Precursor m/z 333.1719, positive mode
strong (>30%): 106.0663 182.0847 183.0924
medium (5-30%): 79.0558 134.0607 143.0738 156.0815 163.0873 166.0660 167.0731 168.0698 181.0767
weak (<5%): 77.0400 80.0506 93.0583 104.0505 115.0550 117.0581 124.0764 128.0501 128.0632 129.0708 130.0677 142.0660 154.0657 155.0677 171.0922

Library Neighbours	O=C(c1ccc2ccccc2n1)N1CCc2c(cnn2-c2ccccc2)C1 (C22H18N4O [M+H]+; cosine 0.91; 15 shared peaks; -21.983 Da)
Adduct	[M+H]+
Neutral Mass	332.1637
Formula	C20H20N4O
Fragments	183.0924 C12H11N2+, 182.0847 C12H10N2+, 106.0663 C7H8N+
Groups	amide; benzene ring; pyridine; pyrazole
Smiles	CCc1cccc(C(=O)N2CCc3c(cnn3-c3ccccc3)C2)n1
Instrument	Bruker timsTOF Pro 2
Collision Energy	40 eV
Ccs	188.0
